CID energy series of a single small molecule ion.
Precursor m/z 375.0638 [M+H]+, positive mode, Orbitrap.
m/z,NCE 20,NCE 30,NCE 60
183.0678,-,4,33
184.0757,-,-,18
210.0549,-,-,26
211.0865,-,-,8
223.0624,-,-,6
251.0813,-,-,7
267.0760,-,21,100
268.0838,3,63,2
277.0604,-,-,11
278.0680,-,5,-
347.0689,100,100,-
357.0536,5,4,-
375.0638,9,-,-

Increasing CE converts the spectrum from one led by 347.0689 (C16H15N2O5S+) to one led by 267.0760 (C15H11N2O3+).
FORMULA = C17H14N2O6S
CLASS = Benzopyrans / 1-benzopyrans
NAME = Iguratimod
SMILES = O=CNc1coc2cc(NS(C)(=O)=O)c(Oc3ccccc3)cc2c1=O
